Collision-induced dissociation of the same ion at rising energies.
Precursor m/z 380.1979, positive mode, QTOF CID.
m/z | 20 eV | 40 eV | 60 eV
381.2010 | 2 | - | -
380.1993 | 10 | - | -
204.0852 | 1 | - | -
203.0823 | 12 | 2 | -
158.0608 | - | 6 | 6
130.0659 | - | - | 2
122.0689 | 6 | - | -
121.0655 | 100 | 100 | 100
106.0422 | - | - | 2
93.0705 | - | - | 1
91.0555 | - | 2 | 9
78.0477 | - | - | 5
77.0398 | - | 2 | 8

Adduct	[M+H]+
Formula	C22H25N3O3
Smiles	COc1ccc(CN(C(=O)c2ccc3c(c2)CCC(N)C(=O)N3)C2CC2)cc1
